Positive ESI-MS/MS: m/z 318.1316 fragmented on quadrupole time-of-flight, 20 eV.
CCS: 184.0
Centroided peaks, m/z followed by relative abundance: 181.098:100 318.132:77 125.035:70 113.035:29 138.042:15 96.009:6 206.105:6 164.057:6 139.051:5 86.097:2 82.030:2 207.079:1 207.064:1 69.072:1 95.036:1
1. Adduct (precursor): [M+H]+
2. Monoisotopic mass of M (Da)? 317.1236
3. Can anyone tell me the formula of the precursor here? C13H16N7O3+
4. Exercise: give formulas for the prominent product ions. 206.105 C9H12N5O+; 181.098 C9H13N2O2+; 164.057 C6H6N5O+; 139.051 C6H7N2O2+; 138.042 C4H4N5O+; 125.035 C5H5N2O2+; 113.035 C4H5N2O2+; 96.009 C4H2NO2+
5. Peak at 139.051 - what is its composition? C6H7N2O2+
6. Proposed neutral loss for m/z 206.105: C4H4N2O2
7. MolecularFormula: C13H15N7O3
8. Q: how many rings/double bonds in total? 10
9. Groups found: amide
10. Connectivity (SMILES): c1conc1C(=O)NC(CC(C)C)c1nc(-c2nnc[nH]2)no1
